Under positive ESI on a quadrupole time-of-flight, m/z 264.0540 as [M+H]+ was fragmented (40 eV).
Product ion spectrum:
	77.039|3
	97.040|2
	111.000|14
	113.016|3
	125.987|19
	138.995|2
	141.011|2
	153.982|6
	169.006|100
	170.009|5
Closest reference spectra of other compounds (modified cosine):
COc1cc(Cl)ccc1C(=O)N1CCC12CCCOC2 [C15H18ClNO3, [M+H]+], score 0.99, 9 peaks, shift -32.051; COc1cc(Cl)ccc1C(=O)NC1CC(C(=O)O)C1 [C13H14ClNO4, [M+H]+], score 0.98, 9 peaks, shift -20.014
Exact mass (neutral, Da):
263.0462
Candidate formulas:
C12H10ClN3O2 (+2.2 ppm), C11H15Cl2NO2 (-4.8 ppm), C5H15ClFN5S2 (+9.8 ppm); 32 CHNOPSFCl formulas within 10 ppm
Elemental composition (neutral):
C12H10ClN3O2
Canonical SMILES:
COc1cc(Cl)ccc1C(=O)Nc1cnccn1
